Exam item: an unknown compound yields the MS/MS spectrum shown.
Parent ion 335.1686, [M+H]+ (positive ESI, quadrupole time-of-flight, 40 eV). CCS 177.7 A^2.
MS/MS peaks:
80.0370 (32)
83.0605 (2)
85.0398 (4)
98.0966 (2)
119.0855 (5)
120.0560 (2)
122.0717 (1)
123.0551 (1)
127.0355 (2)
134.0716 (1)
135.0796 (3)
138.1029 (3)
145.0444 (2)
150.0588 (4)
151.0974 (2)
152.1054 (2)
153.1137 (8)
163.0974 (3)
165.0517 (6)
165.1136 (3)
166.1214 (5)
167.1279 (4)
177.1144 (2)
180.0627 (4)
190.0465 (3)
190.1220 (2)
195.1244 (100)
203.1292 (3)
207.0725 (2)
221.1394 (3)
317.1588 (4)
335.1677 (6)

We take [M+H]+, so the intact neutral weighs 335.1686 - 1.0073 = 334.1613 Da.
38 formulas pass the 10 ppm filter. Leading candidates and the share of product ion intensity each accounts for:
C12H18N10O2 -0.3 ppm, 98%
C17H20F2N4O +2.4 ppm, 100%
C13H27N4O2PS +6.3 ppm, 99%
The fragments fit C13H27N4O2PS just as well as C17H20F2N4O, but the true formula is C17H20F2N4O (+2.4 ppm, RDBE 9).
Candidate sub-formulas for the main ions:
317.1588 C17H19F2N4+, loss of water (H2O)
195.1244 C9H15N4O+, loss of C8H6F2
167.1279 C8H15N4+, loss of C9H6F2O
165.0517 C10H7F2+, loss of C7H14N4O
153.1137 C7H13N4+, loss of C10H8F2O
Matched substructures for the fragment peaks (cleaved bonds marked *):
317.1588 *C1CC(c2ccc(F)c(F)c2)N(c2nnc(CC)c(CC)n2)C1
195.1244 *C(O)CN(*)c1nnc(CC)c(CC)n1
167.1279 *CN(*)c1nnc(CC)c(CC)n1
153.1137 *N(*)c1nnc(CC)c(CC)n1
We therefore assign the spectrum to CCc1nnc(N2CC(O)CC2c2ccc(F)c(F)c2)nc1CC, a compound of formula C17H20F2N4O.
